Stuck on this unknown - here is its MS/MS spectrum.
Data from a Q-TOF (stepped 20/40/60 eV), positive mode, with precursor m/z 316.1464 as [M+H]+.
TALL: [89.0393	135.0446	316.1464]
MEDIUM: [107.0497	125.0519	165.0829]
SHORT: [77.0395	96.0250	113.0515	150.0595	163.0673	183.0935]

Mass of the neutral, [M+H]+ basis: 316.1464 - 1.0073 = 315.1391 Da
Accurate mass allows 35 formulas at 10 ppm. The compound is C17H18FN3O2 (+2.6 ppm, 10 rings plus double bonds).
Observed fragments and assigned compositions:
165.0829 C9H10FN2+, loss of C8H9NO2
135.0446 C8H7O2+, loss of C9H12FN3
125.0519 C6H6FN2+, loss of C11H13NO2
107.0497 C7H7O+, loss of C10H12FN3O
96.0250 C5H3FN+, loss of C12H16N2O2
Rough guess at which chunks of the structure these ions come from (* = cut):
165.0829 *C1CCN(c2ncccc2F)C1
135.0446 *C(=O)c1cccc(CO)c1
107.0497 *c1cccc(CO)c1
96.0250 *c1ncccc1F
So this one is N-[1-(3-fluoropyridin-2-yl)pyrrolidin-3-yl]-3-(hydroxymethyl)benzamide, C17H18FN3O2, with SMILES c1(C(=O)NC2CCN(c3ncccc3F)C2)cccc(CO)c1.
